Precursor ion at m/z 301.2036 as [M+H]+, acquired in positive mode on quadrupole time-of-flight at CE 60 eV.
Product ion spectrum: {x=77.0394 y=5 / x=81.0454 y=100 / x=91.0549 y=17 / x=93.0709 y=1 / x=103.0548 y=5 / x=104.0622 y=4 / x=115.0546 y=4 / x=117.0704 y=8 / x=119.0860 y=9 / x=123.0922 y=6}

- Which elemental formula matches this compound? C17H24N4O
- Substructure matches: urea; benzene ring; pyrazole
- Proposed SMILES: CCc1ccccc1CNC(=O)NCc1ccn(C(C)C)n1
